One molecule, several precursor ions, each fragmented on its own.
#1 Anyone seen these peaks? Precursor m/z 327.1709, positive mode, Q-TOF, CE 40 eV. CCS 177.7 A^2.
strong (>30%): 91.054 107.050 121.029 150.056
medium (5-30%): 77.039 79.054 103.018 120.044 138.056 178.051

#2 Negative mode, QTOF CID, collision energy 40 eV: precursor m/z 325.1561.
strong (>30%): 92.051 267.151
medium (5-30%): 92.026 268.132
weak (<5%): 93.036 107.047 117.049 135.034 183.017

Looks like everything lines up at 326.1636 from 327.1709 as [M+H]+; 326.1634 from 325.1561 as [M-H]- neutral.
Q: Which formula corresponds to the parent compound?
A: C19H22N2O3
Q: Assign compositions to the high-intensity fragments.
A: from the [M-H]- precursor, 267.151 C17H19N2O-, 93.036 C6H5O-, 92.051 C6H6N-, 92.026 C6H4O-
Q: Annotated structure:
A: CC(CCc1ccccc1)NC(=O)c1ccc(OCC(N)=O)cc1
